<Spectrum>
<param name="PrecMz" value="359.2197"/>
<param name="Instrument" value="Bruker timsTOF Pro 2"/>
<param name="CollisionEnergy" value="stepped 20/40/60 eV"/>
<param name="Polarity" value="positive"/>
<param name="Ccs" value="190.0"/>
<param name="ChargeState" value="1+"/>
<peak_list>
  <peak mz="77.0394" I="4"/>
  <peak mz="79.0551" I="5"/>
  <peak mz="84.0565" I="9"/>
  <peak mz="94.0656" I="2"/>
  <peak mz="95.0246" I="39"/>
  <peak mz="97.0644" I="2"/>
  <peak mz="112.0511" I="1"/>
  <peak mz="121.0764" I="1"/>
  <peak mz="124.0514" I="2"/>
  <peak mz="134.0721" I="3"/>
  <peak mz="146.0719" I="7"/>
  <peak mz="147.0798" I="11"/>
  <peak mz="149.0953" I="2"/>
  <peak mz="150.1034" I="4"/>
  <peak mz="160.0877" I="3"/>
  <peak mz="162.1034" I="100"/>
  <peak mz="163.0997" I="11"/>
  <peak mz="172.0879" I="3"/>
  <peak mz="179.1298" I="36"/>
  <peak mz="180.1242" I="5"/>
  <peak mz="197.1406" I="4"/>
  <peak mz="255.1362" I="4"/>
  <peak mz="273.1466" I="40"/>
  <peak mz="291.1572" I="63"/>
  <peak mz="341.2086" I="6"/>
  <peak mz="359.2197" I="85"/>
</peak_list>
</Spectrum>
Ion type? [M+H]+. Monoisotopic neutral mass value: 358.2117. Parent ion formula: C18H27N6O2+. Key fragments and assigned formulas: 291.1572 C13H19N6O2+; 273.1466 C13H17N6O+; 162.1034 C9H12N3+. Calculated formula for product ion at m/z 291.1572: C13H19N6O2+. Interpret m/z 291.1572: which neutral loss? C5H8. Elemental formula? C18H26N6O2. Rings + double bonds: 9. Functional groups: amide; alcohol; pyrazole. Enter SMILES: Cn1cnnc1C1CC(O)C(CNC(=O)c2ccnn2C2CCCC2)C1.
